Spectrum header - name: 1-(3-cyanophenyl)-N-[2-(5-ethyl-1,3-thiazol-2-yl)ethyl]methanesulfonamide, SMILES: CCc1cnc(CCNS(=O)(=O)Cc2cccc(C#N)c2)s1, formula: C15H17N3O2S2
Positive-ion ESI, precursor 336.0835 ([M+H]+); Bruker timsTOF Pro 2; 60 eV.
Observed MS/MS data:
Abundant [over 30%]: [116.0500 [C8H6N+]	89.0388 [C7H5+]]
Less abundant [5 to 30%]: [112.0221 [C5H6NS+]]
Low abundance [up to 5%]: [127.0455 [C6H9NS+]	128.0533 [C6H10NS+]	113.0295 [C5H7NS+]]
